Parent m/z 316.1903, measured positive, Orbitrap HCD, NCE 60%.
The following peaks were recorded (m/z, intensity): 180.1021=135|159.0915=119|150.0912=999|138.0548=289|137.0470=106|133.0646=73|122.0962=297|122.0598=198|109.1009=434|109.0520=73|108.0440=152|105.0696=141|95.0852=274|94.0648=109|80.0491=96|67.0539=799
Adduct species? [M+H]+
Which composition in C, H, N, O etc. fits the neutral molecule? C19H25NO3
Inferred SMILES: CCCc1cc2c(cc1NC(=O)CC1CC3CCC1C3)OCO2
Name: 2-bicyclo[2.2.1]hept-2-yl-N-(6-propyl-1,3-benzodioxol-5-yl)acetamide
